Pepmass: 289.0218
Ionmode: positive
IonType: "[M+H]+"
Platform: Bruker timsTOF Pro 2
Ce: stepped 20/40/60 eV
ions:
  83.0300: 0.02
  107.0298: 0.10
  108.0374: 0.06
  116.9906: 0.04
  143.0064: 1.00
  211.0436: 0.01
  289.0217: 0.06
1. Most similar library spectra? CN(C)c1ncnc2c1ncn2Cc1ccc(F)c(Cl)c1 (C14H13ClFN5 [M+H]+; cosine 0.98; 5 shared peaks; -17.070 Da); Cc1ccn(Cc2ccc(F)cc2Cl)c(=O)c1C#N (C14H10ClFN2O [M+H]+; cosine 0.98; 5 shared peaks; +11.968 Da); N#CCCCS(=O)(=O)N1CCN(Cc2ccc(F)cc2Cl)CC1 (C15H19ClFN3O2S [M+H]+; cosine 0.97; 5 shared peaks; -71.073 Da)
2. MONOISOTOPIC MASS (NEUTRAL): 288.0136
3. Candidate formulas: C9H9FN4O2S2 (-2.0 ppm), C11H10ClFN2O2S (+3.4 ppm), C17H5FN2S (-4.2 ppm), C13H8ClF3O2 (-6.8 ppm); 62 CHNOPSFCl formulas within 10 ppm
4. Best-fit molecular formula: C11H10ClFN2O2S
5. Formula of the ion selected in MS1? C11H11ClFN2O2S+
6. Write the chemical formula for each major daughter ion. 143.0064 C7H5ClF+; 108.0374 C7H5F+; 107.0298 C7H4F+
7. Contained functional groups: sulfone, benzene ring, imidazole, aryl fluoride, aryl chloride
8. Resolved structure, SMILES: CS(=O)(=O)c1nccn1Cc1cc(Cl)ccc1F
